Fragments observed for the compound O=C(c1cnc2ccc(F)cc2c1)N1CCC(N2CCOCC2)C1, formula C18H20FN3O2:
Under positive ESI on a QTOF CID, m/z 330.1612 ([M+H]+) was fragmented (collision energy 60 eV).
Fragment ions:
99.023  0.03
119.029  0.08
126.034  0.14
146.040  1.00
147.035  0.02
154.040  0.06
174.035  0.10
